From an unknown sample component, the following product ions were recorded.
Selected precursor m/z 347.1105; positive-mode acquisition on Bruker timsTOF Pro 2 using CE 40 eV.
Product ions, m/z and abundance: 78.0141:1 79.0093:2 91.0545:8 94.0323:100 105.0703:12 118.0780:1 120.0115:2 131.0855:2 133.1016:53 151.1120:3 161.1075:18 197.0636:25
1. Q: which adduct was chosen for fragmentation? [M+H]+
2. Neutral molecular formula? C14H22N2O4S2
3. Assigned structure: CC(C)(C)c1ccc(S(=O)(=O)NCC(=O)N=S(C)(C)=O)cc1
